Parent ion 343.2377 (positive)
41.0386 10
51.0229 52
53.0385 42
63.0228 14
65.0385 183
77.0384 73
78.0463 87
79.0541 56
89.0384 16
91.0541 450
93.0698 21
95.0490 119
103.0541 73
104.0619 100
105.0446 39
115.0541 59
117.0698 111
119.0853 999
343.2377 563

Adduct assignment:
[M+H]+
What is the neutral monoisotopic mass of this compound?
342.2307
Candidate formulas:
C21H30N2O2 (-0.9 ppm), C12H32FN6O2P (-1.2 ppm), C18H31FN2O3 (-4.2 ppm); 11 CHNOPSFCl formulas within 5 ppm
State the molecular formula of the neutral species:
C21H30N2O2
Composition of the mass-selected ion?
C21H31N2O2+
rdbe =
8
Which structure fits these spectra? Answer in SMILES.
Cc1ccc(C)c(CN2C3CCC2CC2(C3)CN(C)C(=O)C(C)O2)c1
Which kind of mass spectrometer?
Orbitrap ID-X, MSn scans merged into one pseudo-MS2
CE:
NCE 20/40/45/60 merged
